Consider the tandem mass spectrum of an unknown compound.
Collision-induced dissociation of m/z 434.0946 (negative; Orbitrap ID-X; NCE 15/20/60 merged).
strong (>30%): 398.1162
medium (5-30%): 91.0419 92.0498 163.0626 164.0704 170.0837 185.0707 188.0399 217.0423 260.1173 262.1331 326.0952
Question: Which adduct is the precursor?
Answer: [M+Cl]-
Question: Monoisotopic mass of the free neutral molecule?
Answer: 399.1253
Question: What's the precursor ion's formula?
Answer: C20H21ClN3O4S-
Question: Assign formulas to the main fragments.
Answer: 398.1162 C20H20N3O4S-; 164.0704 C9H10NO2-; 91.0419 C6H5N-
Question: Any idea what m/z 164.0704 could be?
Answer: C9H10NO2-
Question: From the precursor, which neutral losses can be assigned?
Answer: ClH (hydrogen chloride) to 398.1162
Question: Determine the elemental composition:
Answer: C20H21N3O4S
Question: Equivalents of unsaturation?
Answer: 12
Question: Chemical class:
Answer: Organoheterocyclic compounds > Azoles > Pyrazoles
Question: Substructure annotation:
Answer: ester, aniline nitrogen, sulfonamide, benzene ring, pyrazole
Question: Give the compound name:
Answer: ETHYL 3-[2-METHYL-5-(3-METHYL-1H-PYRAZOL-5-YL)BENZENESULFONAMIDO]BENZOATE
Question: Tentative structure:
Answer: CCOC(=O)c1cccc(NS(=O)(=O)c2cc(-c3cc(C)[nH]n3)ccc2C)c1
